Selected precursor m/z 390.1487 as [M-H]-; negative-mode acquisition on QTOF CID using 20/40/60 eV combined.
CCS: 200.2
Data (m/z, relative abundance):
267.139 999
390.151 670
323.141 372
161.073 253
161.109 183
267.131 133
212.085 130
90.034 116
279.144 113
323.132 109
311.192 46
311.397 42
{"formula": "C19H25N3O4S", "fragments": "212.085 C9H14N3OS-; 161.109 C10H13N2-; 161.073 C9H9N2O-", "rdbe": "9", "groups": "sulfonamide; benzene ring", "smiles": "CC(C)Oc1ccc(S(=O)(=O)NC2(c3noc(C4CC4)n3)CCCC2)cc1"}
